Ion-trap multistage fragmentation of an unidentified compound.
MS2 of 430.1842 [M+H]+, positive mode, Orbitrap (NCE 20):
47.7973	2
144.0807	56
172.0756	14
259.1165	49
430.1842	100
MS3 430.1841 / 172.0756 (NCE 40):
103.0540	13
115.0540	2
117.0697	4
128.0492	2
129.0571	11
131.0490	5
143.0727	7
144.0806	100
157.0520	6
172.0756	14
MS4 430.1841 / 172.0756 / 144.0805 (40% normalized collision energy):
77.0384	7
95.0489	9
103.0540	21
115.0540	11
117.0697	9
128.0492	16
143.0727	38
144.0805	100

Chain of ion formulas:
C22H23F3N5O+, minus C11H13F3N4 gives C11H10NO+, minus CO gives C10H10N+
formula	C22H22F3N5O
smiles	Cn1cc(CC(=O)N2CC3CN(c4nccc(C(F)(F)F)n4)CC3C2)c2ccccc21
